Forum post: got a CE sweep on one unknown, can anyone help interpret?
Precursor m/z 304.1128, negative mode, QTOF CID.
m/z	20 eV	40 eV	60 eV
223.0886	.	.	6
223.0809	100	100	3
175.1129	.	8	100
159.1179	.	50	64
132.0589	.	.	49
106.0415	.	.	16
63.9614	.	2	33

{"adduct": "[M-H]-", "fragments": "223.0809 C12H15O2S-, 159.1179 C12H15-, 63.9614 O2S-", "formula": "C15H19N3O2S", "smiles": "O=S(=O)(Cc1c[nH]nn1)c1ccc(C2CCCCC2)cc1"}
